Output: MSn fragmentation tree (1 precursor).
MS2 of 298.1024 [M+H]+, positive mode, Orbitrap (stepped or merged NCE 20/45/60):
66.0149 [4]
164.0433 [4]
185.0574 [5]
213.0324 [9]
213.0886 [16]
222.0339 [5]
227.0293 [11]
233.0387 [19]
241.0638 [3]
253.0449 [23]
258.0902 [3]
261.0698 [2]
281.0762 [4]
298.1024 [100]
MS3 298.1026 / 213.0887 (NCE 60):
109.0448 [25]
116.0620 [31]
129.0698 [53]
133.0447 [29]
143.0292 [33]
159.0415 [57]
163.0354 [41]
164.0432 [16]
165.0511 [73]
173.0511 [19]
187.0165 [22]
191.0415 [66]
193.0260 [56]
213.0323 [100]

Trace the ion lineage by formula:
C13H14F6N+, minus CH2F3N gives C12H12F3+
Candidate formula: C13H13F6N
Deduced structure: FC(F)(F)c1cc(C2CCCCN2)cc(C(F)(F)F)c1
